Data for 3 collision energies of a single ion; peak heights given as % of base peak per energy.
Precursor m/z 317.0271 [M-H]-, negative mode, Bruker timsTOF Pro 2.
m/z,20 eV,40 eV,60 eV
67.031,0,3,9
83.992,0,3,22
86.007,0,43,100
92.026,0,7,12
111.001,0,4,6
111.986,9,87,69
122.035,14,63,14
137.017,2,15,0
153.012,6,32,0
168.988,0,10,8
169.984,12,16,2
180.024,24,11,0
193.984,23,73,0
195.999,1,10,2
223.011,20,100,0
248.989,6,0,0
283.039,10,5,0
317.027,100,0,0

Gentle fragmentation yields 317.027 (C14H10ClN4OS-) as the main ion, while stronger fragmentation makes 86.007 (C3H4NS-) the main ion.
Based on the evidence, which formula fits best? C14H11ClN4OS. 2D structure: O=C(NCc1cnc(-c2ccc(Cl)cc2)s1)c1cc[nH]n1.
